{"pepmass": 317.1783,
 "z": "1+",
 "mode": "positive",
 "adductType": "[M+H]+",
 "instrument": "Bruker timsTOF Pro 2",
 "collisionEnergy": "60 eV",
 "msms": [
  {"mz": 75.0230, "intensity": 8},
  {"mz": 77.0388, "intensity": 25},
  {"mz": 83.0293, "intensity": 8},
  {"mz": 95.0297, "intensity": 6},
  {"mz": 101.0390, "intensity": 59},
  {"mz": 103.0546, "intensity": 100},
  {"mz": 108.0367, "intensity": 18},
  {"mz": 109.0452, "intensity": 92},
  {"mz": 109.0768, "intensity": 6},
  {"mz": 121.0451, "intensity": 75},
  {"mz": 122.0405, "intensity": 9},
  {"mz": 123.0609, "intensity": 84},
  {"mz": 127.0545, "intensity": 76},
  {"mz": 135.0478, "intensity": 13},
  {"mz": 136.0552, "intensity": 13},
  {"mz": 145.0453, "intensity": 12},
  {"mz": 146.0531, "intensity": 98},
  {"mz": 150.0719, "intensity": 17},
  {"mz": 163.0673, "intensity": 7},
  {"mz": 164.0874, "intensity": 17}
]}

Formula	C17H21FN4O
Smiles	Cc1cnn(CCNC(C(=O)NC2CC2)c2ccc(F)cc2)c1
